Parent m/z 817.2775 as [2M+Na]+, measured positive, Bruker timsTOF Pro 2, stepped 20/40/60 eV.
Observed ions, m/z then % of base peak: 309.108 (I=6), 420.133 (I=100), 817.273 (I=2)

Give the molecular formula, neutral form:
C21H20FN3O4
